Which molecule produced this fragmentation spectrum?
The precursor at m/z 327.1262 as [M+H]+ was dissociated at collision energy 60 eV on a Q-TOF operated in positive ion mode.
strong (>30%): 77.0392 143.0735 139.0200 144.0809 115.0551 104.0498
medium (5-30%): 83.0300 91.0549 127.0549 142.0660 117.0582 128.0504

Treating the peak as [M+H]+ leaves a neutral of 327.1262 - 1.0073 = 326.1189 Da.
10 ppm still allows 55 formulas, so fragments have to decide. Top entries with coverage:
C14H16F2N4O3 -0.4 ppm, 100%
C10H15FN10S +1.0 ppm, 100%
C15H20FN2O3P -1.9 ppm, 100%
C17H15FN4O2 +3.1 ppm, 100%
C12H16ClFN8 +5.7 ppm, 100%
Fragment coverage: C17H15FN4O2 equals C14H16F2N4O3. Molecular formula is C17H15FN4O2 (+3.1 ppm, RDBE 12).
Fragment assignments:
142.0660 C7H9FNO+, loss of C10H7N3O
139.0200 C7H4FO2+, loss of C10H12N4
128.0504 C6H7FNO+, loss of C11H9N3O
83.0300 C5H4F+, loss of C12H12N4O2
Assign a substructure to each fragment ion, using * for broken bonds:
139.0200 *C(=O)c1ccc(O)cc1F
Note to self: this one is c1cccc(-n2cc(C(C)NC(=O)c3ccc(O)cc3F)nn2)c1, C17H15FN4O2.
